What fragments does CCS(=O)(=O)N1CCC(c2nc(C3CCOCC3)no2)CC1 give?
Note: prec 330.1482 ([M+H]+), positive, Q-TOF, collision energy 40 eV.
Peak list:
m/z 82.066 intensité 37, m/z 83.050 intensité 17, m/z 84.081 intensité 100, m/z 99.056 intensité 11, m/z 110.061 intensité 48, m/z 122.028 intensité 40, m/z 127.087 intensité 86, m/z 176.074 intensité 23
